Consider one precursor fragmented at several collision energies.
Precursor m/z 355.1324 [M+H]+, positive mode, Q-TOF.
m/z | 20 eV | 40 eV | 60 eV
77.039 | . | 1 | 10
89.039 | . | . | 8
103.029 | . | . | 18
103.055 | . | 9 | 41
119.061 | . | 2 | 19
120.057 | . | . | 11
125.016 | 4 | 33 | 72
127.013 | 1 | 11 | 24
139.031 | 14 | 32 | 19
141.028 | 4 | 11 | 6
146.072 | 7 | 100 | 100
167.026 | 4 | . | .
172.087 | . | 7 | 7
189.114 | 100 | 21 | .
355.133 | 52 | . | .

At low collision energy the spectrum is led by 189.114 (C10H13N4+); at high energy, 146.072 (C8H8N3+) takes over.
1. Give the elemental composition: C19H19ClN4O
2. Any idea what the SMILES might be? N#Cc1ccnc(N2CCN(C(=O)CCc3ccc(Cl)cc3)CC2)c1
